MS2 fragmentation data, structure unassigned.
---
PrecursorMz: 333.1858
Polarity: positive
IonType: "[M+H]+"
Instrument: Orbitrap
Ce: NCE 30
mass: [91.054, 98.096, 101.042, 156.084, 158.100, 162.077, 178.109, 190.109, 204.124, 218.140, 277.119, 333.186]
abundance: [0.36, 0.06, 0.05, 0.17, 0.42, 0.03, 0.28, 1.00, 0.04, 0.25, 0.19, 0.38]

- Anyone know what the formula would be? C16H24N6S
- 2D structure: Cn1cnc2c(N3CCCN(C4CCSCC4)CC3)ncnc21
